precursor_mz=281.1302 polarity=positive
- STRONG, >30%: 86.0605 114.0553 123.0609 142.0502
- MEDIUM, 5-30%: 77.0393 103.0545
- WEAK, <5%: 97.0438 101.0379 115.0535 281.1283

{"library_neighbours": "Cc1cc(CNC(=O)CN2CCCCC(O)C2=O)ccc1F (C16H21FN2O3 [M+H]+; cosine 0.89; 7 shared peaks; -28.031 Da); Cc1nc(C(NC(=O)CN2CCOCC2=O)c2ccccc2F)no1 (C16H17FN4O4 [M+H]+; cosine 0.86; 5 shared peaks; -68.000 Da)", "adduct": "[M+H]+", "formula": "C14H17FN2O3", "rdbe": "7", "smiles": "Cc1ccc(CNC(=O)CN2CCOCC2=O)cc1F", "instrument": "Bruker timsTOF Pro 2", "collision_energy": "stepped 20/40/60 eV", "ccs": "227.4"}
